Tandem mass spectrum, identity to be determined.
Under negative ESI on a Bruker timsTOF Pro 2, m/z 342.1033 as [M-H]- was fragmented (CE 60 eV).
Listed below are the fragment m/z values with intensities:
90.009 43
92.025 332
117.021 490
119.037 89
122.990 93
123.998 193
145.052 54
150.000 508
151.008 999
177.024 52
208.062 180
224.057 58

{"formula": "C16H17N5O2S", "smiles": "CCOc1ccccc1NC(=O)C(C)Sc1ncnc2[nH]cnc12"}
